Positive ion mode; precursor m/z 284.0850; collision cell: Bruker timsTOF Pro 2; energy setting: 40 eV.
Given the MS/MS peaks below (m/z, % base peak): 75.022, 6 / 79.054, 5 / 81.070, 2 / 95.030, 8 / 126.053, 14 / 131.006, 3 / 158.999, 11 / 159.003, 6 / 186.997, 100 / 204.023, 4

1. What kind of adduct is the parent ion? [M+H-H2O]+
2. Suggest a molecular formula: C14H17ClFNO3
3. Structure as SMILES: COc1cc(Cl)c(F)c(C(=O)NCC2CCCC2O)c1
4. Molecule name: 3-chloro-2-fluoro-N-{[(1S,2R)-2-hydroxycyclopentyl]methyl}-5-methoxybenzamide
